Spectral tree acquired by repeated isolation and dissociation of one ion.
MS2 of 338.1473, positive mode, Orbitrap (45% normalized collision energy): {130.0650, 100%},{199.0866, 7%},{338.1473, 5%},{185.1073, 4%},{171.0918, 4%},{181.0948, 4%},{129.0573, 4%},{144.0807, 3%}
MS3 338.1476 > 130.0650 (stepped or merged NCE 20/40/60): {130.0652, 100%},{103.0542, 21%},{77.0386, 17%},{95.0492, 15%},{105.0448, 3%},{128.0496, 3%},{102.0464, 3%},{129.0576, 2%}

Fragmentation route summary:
C17H19F3N3O+ -(C8H11F3N2O)-> C9H8N+
Which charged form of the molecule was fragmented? [M+H]+
What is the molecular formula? C17H18F3N3O
In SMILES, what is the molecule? CC1CN(C(=O)c2ccnc3ccccc23)CCN1CC(F)(F)F
